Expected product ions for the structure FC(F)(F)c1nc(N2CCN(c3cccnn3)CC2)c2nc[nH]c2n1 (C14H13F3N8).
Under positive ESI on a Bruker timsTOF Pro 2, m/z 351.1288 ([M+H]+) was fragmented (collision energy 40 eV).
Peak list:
[
m/z 81.045, Int. 2 = C4H5N2+
m/z 95.060, Int. 4
m/z 96.056, Int. 9 = C4H6N3+
m/z 122.072, Int. 100 = C6H8N3+
m/z 145.051, Int. 2 = C7H5N4+
m/z 148.087, Int. 18 = C8H10N3+
m/z 183.048, Int. 2
m/z 210.058, Int. 12 = C8H6F2N5+
m/z 230.065, Int. 56 = C8H7F3N5+
m/z 256.081, Int. 14 = C10H9F3N5+
m/z 308.087, Int. 3 = C12H9F3N7+
m/z 351.130, Int. 8 = C14H14F3N8+
]
CCS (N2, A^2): 177.5
